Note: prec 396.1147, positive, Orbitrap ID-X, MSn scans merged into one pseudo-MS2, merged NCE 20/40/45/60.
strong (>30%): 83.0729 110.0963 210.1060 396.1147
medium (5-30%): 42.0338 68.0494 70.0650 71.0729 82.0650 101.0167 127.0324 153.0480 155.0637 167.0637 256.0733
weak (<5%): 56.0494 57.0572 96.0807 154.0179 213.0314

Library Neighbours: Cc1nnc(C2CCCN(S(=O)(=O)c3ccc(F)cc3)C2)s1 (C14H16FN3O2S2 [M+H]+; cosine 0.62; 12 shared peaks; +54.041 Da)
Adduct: [M+H]+
Candidate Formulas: C14H25Cl2F2NO5 (-0.9 ppm), C18H22ClN3O3S (+1.0 ppm), C27H13N3O (+4.0 ppm); 85 CHNOPSFCl formulas within 5 ppm
Formula: C18H22ClN3O3S
Smiles: COC(=O)c1ccc(OCCN2CCCC(c3nnc(C)s3)C2)c(Cl)c1
